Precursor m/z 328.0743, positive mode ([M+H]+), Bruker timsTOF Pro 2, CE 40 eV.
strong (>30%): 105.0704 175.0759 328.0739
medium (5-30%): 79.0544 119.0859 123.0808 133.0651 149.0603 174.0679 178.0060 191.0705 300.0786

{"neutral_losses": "CO (carbon monoxide) to 300.0786", "formula": "C18H14ClNO3", "smiles": "Cc1ccc2c(=O)cc(C(=O)Nc3ccc(Cl)cc3)oc2c1C"}
